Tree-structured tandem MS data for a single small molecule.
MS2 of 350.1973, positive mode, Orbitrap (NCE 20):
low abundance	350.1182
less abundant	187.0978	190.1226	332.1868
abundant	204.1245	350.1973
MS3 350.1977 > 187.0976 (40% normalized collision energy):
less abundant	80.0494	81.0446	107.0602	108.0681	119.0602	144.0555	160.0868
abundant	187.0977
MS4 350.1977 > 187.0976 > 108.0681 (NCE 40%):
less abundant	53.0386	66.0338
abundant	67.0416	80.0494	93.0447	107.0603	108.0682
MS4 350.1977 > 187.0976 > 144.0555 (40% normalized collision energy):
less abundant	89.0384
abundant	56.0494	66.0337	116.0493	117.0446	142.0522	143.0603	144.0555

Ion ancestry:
C20H24N5O+ -(C10H13NO)-> C10H11N4+ -(C4H3N2)-> C6H8N2+
C20H24N5O+ -(C10H13NO)-> C10H11N4+ -(C2H5N)-> C8H6N3+
1. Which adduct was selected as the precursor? [M+H]+
2. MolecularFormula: C20H23N5O
3. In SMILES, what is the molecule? CCC(C(=O)NCCNc1ccc(-n2cccc2)nn1)c1ccccc1
